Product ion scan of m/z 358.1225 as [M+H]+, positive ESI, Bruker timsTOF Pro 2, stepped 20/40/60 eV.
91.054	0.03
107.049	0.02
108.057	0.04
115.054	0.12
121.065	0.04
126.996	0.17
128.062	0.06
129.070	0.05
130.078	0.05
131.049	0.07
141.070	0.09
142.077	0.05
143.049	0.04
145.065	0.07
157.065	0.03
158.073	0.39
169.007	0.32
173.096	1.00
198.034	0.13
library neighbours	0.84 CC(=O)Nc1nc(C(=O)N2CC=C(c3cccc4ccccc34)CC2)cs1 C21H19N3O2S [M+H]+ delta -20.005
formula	C18H19N3O3S
fragments	173.096 C12H13O+; 169.007 C6H5N2O2S+; 126.996 C4H3N2OS+
groups	amide, methoxy, benzene ring, thiazole
smiles	COc1ccc(C2=CCN(C(=O)c3csc(NC(C)=O)n3)CC2)cc1
